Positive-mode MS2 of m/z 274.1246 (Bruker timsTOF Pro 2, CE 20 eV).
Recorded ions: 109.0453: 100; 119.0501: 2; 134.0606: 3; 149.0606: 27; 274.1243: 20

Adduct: [M+H]+
Neutral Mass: 273.1165
Precursor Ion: C16H17FNO2+
Fragments: 149.0606 C9H9O2+, 134.0606 C8H8NO+, 109.0453 C7H6F+
Diagnostic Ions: 109.0453 = fluorobenzyl
Formula: C16H16FNO2
Rdbe: 9
Groups: amide; methoxy; benzene ring; aryl fluoride
Smiles: COCc1cccc(C(=O)NCc2ccc(F)cc2)c1
